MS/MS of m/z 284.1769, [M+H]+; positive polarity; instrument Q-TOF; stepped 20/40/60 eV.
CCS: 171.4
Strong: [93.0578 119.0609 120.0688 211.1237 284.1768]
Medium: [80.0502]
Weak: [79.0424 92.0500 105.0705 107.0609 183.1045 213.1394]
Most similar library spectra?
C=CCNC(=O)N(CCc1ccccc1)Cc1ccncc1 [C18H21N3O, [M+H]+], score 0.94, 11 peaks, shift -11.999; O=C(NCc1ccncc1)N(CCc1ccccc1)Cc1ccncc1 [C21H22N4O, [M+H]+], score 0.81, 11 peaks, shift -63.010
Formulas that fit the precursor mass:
C15H26NO2P (-1.7 ppm), C17H21N3O (+4.1 ppm), C12H27FNO3P (-5.8 ppm); 14 CHNOPSFCl formulas within 10 ppm
State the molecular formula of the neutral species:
C17H21N3O
Output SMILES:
CCNC(=O)N(CCc1ccccc1)Cc1ccncc1
